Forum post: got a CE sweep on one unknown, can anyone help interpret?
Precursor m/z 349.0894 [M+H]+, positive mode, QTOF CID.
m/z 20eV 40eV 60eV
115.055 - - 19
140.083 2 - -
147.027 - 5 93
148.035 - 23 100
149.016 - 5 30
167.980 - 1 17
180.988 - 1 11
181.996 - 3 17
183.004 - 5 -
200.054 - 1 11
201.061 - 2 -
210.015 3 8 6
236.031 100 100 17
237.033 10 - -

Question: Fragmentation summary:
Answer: 236.031 C12H11ClNS+, 200.054 C12H10NS+
Question: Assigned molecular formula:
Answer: C16H17ClN4OS
Question: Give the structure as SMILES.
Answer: Cc1nc(CNC(C)c2nc(-c3ccc(Cl)cc3)c(C)s2)no1
